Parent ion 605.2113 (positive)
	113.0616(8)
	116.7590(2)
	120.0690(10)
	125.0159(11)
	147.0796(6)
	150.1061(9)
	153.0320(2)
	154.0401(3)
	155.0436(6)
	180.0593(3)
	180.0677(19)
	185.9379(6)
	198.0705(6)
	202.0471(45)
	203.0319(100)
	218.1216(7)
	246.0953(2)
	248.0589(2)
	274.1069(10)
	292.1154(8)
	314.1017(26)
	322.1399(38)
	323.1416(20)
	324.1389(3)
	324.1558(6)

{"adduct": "[2M+Na]+", "formula": "C15H17NO5", "precursor_ion": "C30H34N2NaO10+", "smiles": "CC(NC(=O)C1COc2ccccc2O1)(C(=O)O)C1CC1", "instrument": "Bruker timsTOF Pro 2", "collision_energy": "60 eV", "ccs": "227.3"}
